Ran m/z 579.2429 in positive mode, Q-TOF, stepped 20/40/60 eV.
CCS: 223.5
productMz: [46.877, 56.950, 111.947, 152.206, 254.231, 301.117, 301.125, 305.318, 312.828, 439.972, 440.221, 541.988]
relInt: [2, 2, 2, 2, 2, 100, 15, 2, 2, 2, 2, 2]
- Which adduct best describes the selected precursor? [2M+Na]+
- Write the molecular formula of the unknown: C14H18N2O4
- Which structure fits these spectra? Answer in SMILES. CC1(C(=O)O)CCN(C(=O)CCn2ccccc2=O)C1
